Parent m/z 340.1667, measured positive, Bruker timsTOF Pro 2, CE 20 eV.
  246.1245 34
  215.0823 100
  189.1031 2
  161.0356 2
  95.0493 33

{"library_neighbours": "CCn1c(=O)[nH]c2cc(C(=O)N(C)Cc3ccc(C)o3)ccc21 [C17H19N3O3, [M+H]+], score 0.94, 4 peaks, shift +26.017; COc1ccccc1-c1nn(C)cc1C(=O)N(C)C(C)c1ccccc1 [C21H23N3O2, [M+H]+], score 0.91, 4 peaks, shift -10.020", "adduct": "[M+H]+", "candidate_formulas": "C14H24F3N3OS (+0.6 ppm), C9H22FN9O2S (-2.1 ppm), C19H21N3O3 (+3.3 ppm), C7H21F4N9S (+5.2 ppm); 44 CHNOPSFCl formulas within 10 ppm", "formula": "C19H21N3O3", "precursor_ion": "C19H22N3O3+", "fragments": "246.1245 C13H16N3O2+; 215.0823 C12H11N2O2+; 95.0493 C6H7O+", "groups": "amide, benzene ring, furan, imidazole", "smiles": "Cc1ccc(CN(C)C(=O)c2ccc3c(c2)[nH]c(=O)n3CC2CC2)o1"}
